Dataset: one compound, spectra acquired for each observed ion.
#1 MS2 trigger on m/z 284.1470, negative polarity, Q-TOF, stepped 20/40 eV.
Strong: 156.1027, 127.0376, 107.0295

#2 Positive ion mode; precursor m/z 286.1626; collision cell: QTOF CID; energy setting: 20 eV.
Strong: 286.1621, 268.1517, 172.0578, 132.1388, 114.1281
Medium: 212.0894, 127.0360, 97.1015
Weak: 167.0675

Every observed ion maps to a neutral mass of 285.1543 from 284.1470 as [M-H]-; 285.1553 from 286.1626 as [M+H]+.
Molecular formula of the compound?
C15H21F2NO2
Top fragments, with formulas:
from the [M+H]+ precursor, 268.1517 C15H20F2NO+; 172.0578 C8H8F2NO+; 132.1388 C7H18NO+; 127.0360 C7H5F2+; 114.1281 C7H16N+
Compound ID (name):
2-(3,4-difluorophenyl)-N-(1-hydroxy-4,4-dimethylpentan-2-yl)acetamide
Write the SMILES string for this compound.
CC(C)(C)CC(CO)NC(=O)Cc1ccc(F)c(F)c1
